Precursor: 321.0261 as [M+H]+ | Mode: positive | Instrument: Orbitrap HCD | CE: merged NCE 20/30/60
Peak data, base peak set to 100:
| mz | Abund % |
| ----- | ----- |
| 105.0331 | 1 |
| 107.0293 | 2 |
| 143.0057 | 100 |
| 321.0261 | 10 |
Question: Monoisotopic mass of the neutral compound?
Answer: 320.0186
Question: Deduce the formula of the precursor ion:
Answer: C15H11ClFN2OS+
Question: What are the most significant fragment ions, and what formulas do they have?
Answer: 143.0057 C7H5ClF+
Question: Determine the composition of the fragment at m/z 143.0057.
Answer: C7H5ClF+
Question: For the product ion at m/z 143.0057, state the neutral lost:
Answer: C8H6N2OS
Question: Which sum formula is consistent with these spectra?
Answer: C15H10ClFN2OS
Question: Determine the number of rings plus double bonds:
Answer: 11
Question: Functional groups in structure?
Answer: thioether, benzene ring, aryl fluoride, aryl chloride
Question: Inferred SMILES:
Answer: Fc1cccc(Cl)c1CSc1nnc(-c2ccccc2)o1
